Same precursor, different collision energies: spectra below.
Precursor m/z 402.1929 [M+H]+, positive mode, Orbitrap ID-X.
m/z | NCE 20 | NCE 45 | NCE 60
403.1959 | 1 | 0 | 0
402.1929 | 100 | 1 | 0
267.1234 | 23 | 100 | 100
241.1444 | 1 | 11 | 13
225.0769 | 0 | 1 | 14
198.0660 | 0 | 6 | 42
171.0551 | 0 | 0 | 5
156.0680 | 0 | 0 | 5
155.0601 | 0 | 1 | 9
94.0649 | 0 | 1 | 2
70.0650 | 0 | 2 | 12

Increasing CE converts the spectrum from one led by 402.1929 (C23H24N5O2+) to one led by 267.1234 (C15H15N4O+).
Fragments: 267.1234 C15H15N4O+, 241.1444 C14H17N4+, 225.0769 C12H9N4O+, 198.0660 C11H8N3O+, 70.0650 C4H8N+
Formula: C23H23N5O2
Smiles: CC(=O)c1cccc(NC(=O)Nc2cccc(-c3ccc(N4CCCC4)nn3)c2)c1
Name: 3-(3-ACETYLPHENYL)-1-{3-[6-(PYRROLIDIN-1-YL)PYRIDAZIN-3-YL]PHENYL}UREA
